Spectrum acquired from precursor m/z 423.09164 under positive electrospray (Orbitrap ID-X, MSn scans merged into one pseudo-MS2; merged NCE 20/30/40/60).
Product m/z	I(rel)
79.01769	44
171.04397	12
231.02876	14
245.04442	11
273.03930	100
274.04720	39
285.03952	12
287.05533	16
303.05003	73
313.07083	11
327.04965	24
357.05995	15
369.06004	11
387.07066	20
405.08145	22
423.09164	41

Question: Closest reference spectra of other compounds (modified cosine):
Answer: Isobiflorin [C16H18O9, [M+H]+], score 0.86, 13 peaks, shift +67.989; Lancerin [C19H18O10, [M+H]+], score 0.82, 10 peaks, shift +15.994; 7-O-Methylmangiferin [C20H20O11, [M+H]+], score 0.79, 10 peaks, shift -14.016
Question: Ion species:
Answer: [M+H]+
Question: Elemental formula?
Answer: C19H18O11
Question: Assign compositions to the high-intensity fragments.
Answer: 327.04965 C17H11O7+, 303.05003 C15H11O7+, 274.04720 C14H10O6+, 273.03930 C14H9O6+, 79.01769 C5H3O+
Question: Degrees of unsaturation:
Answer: 11
Question: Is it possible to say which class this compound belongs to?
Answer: Benzopyrans / 1-benzopyrans
Question: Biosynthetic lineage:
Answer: Shikimates and Phenylpropanoids / Xanthones / Plant xanthones
Question: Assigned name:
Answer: Isomangiferin
Question: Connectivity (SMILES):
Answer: O=c1c2cc(O)c(O)cc2oc2c(C3OC(CO)C(O)C(O)C3O)c(O)cc(O)c12
Question: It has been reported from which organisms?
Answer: Iris domestica, Mangifera indica, Hypericum sikokumontanum and others
